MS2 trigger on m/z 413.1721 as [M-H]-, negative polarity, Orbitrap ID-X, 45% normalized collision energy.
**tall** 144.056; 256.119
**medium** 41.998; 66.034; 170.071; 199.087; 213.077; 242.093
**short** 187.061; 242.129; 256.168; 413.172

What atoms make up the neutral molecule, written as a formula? C23H22N6O2
Record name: 2-(1H-INDOL-3-YL)-1-{4-[5-(PYRIDIN-4-YL)-1H-PYRAZOLE-3-CARBONYL]PIPERAZIN-1-YL}ETHAN-1-ONE
SMILES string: C(C(=O)N1CCN(C(=O)c2cc(-c3ccncc3)n[nH]2)CC1)c1c[nH]c2ccccc12
